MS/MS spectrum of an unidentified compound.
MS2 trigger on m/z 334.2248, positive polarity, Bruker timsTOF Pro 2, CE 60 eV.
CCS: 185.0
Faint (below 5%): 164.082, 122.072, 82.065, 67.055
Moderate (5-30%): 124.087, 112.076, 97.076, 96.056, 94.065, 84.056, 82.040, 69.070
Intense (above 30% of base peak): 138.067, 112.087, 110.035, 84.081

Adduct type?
[M+H]+
Identify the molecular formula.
C17H27N5O2
SMILES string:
CCc1cc(NC(=O)C2CCCN(C(=O)NC3CCCC3)C2)[nH]n1
